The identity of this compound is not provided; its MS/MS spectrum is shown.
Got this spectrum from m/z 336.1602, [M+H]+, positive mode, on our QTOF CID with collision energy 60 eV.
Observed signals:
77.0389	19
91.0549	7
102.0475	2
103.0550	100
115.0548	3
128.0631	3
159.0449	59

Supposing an [M+H]+ ion, M works out to 336.1602 - 1.0073 = 335.1529 Da.
My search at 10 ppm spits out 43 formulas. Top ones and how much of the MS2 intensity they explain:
C14H21N7OS +0.3 ppm, 100%
C18H22FNO4 -1.1 ppm, 100%
C21H21NO3 +2.3 ppm, 100%
C16H22ClN5O +4.9 ppm, 100%
C15H22N5O2P +5.4 ppm, 100%
Result: C21H21NO3 (+2.3 ppm, RDBE 12). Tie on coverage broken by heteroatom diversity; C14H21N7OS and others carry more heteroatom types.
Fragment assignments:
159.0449 C10H7O2+, loss of C11H15NO
128.0631 C10H8+, loss of C11H14NO3
103.0550 C8H7+, loss of C13H15NO3
91.0549 C7H7+, loss of C14H15NO3
77.0389 C6H5+, loss of C15H17NO3; phenyl
These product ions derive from c1(C2(CO)CCN(C(=O)c3cc4cccc(C)c4o3)C2)ccccc1, molecular formula C21H21NO3.
